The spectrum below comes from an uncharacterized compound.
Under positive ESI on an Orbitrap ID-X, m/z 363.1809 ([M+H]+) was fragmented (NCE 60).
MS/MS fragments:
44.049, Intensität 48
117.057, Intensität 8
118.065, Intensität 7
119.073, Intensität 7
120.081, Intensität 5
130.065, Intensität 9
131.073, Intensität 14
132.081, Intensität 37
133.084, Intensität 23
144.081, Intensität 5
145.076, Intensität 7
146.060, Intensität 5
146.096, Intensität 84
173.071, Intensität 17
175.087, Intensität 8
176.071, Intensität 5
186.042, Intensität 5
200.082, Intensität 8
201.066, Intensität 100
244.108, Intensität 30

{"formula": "C21H22N4O2", "groups": "aniline nitrogen; urea; benzene ring; pyridine", "smiles": "Cn1c(=O)ccc2ccc(NC(=O)NCCN3CCc4ccccc43)cc21"}
